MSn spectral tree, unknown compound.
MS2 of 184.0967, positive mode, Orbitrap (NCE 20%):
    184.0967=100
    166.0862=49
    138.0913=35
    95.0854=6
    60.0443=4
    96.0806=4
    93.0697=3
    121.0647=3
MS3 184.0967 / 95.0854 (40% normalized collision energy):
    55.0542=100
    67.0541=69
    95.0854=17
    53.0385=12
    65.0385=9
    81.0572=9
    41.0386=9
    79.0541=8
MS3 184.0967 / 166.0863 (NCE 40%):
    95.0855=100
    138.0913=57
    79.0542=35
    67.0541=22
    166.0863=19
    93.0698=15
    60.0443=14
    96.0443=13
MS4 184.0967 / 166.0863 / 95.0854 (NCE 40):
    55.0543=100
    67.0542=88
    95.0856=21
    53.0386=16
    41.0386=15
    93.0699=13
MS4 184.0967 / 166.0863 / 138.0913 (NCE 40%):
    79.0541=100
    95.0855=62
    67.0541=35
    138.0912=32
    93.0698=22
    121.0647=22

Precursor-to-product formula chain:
C9H14NO3+, minus C2H3NO3 gives C7H11+
C9H14NO3+, minus H2O gives C9H12NO2+, minus C2HNO2 gives C7H11+
C9H14NO3+, minus H2O gives C9H12NO2+, minus CO gives C8H12NO+
adduct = [M+H]+
formula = C9H13NO3
smiles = O=C1CC2CCC(C(=O)O)CC2N1
